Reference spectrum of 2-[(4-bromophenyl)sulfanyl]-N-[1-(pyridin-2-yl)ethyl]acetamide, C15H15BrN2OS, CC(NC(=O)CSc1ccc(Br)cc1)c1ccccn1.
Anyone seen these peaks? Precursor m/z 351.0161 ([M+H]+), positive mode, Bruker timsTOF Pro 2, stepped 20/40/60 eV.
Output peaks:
S (> 30 %): 106.066 [C7H8N+]
M (5–30 %): 78.034 [C5H4N+] 122.019 [C7H6S+] 123.092 [C7H11N2+] 351.017 [C15H16BrN2OS+]
W (≤ 5 %): 121.011 [C7H5S+]
CCS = 165.4
